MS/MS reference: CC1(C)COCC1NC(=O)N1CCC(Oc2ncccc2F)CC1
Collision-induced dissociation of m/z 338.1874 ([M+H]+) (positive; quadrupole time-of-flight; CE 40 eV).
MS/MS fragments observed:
Ion m/z | rel_int
:-: | :-:
67.055 | 73
82.066 | 35
84.081 | 999
110.061 | 355
114.035 | 97
225.161 | 210
Ion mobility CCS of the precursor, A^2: 180.9
